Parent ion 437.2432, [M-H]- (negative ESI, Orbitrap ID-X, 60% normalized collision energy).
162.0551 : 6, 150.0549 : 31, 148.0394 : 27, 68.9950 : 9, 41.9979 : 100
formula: C26H34N2O4
precursor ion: C26H33N2O4-
diagnostic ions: 41.9979 = cyanate
smiles: c1cc(OC)ccc1C(=O)NCC1(C)CC(NC(=O)c2ccc(OC)cc2)CC(C)(C)C1
name: 4-methoxy-N-(3-{[(4-methoxybenzoyl)amino]methyl}-3,5,5-trimethylcyclohexyl)benzamide
